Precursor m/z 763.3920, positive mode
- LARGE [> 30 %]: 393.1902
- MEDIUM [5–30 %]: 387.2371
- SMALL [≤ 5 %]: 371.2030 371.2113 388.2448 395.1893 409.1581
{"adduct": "[2M+Na]+", "formula": "C20H26N4O3", "fragments": "393.1902 C20H26N4NaO3+", "instrument": "Bruker timsTOF Pro 2", "collision_energy": "stepped 20/40/60 eV", "ccs": "276.8"}
